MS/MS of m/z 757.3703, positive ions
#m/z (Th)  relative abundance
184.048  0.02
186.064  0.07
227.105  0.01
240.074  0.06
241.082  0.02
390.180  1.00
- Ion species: [2M+Na]+
- Molecular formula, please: C21H25N3O3
- What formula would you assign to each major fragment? 240.074 C11H11N3NaO2+; 186.064 C8H9N3NaO+
- From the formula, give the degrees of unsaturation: 11
- Proposed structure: Cc1ccc(C(C)C)c(OC(C)C(=O)N2CC(=O)Nc3c(C)ccnc32)c1
- What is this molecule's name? 8-methyl-4-{2-[5-methyl-2-(propan-2-yl)phenoxy]propanoyl}-1H,2H,3H,4H-pyrido[2,3-b]pyrazin-2-one
- Which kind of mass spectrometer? Bruker timsTOF Pro 2
- CE: 40 eV
- CCS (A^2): 268.2
